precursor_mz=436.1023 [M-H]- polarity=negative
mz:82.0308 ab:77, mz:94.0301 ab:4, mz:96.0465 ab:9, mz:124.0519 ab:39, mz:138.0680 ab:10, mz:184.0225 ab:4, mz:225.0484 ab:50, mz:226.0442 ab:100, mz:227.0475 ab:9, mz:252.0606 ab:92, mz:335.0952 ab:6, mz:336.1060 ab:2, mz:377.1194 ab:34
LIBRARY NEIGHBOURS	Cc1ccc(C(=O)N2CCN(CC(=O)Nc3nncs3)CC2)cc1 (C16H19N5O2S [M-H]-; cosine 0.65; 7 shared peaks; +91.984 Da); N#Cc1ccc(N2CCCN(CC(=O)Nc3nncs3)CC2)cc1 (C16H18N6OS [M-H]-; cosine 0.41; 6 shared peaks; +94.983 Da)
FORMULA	C20H19N7OS2
SMILES	O=C(CN1CCN(c2ncnc3sc(-c4ccccc4)cc23)CC1)Nc1nncs1
NAME	2-(4-{6-phenylthieno[2,3-d]pyrimidin-4-yl}piperazin-1-yl)-N-(1,3,4-thiadiazol-2-yl)acetamide
INSTRUMENT	Bruker timsTOF Pro 2
COLLISION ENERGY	60 eV
CCS	202.0
